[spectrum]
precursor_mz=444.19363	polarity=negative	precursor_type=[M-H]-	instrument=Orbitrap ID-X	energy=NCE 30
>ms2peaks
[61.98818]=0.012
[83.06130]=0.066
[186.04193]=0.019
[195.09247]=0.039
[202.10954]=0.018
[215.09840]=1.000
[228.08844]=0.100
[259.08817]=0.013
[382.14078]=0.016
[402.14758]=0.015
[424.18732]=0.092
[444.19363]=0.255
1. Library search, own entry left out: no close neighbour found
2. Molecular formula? C24H24FN7O
3. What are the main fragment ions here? 424.18732 C24H22N7O-; 228.08844 C11H10N5O-; 215.09840 C13H12FN2-
4. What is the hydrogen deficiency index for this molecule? 16
5. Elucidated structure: Cc1cc(F)c(C(=O)Nc2cccc(-c3nncn3C(C)C)n2)cc1-n1cnc(C2CC2)c1
6. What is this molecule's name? Selonsertib
